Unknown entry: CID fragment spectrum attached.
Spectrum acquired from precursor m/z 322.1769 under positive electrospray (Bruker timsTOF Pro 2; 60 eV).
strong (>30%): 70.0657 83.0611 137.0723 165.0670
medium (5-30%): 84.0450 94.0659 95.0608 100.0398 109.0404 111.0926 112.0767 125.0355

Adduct [M+H]+ -> M = 322.1769 - 1.0073 = 321.1696 Da
Mass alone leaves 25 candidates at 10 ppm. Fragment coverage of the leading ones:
C9H23N9O2S +0.3 ppm, 91%
C16H23N3O4 +2.4 ppm, 100%
C14H20FN7O -5.3 ppm, 94%
Discriminating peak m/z 125.0355: C16H23N3O4 explains as C5H5N2O2+; C14H20FN7O has no candidate.
Most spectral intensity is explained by C16H23N3O4; it sits at +2.4 ppm with RDBE 7.
Breaking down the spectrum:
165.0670 C8H9N2O2+, loss of C8H15NO2
137.0723 C7H9N2O+, loss of C9H15NO3
94.0659 C6H8N+, loss of C10H16N2O4
83.0611 C4H7N2+, loss of C12H17NO4
70.0657 C4H8N+, loss of C12H16N2O4; pyrrolinium (proline/pyrrolidine immonium)
Fragments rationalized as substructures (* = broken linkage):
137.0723 *c1nc(C2CCCC2)no1
70.0657 *C1CCCN1*
Result: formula C16H23N3O4, SMILES c1(C2CCCC2)noc(CCC(=O)N2CCCC2CC(=O)O)n1
